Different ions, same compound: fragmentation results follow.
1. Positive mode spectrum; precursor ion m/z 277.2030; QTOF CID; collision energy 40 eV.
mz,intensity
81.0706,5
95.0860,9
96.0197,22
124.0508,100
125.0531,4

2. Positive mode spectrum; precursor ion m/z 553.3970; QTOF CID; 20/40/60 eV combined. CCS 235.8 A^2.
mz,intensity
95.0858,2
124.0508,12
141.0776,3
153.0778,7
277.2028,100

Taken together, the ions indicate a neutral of 276.1957 from 277.2030 as [M+H]+; 276.1949 from 553.3970 as [2M+H]+.
FORMULA	C15H24N4O
FRAGMENTS	from the [2M+H]+ precursor, 277.2028 C15H25N4O+; 153.0778 C6H9N4O+; 141.0776 C5H9N4O+; 124.0508 C5H6N3O+
SMILES	CCn1ncc(C(=O)N2CCCC2C2CCCCC2)n1
